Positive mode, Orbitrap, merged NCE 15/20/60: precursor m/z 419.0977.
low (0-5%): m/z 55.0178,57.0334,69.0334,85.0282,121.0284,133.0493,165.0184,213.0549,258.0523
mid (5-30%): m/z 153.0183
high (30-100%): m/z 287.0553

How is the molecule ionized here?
[M+H]+
Mass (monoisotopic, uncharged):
418.0900
What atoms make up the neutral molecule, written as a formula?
C20H18O10
Parent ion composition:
C20H19O10+
Peak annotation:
287.0553 C15H11O6+, 165.0184 C8H5O4+, 153.0183 C7H5O4+, 133.0493 C5H9O4+, 57.0334 C3H5O+, 55.0178 C3H3O+
Which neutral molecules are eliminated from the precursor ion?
C5H8O4 (an anhydropentose) to 287.0553
Hallmark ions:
153.0183 = flavonoid A-ring RDA ion (1,3A+)
Which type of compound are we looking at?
Flavonoid glycosides
Identify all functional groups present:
phenol; alcohol; benzene ring
Substance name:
Juglanin
Q: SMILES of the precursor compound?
c1cc(O)ccc1-c1oc2cc(O)cc(O)c2c(=O)c1OC1OC(CO)C(O)C1O
From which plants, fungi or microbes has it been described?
Rosa gallica, Polygonum aviculare, Phlebodium decumanum, Rosa rugosa and 23 more
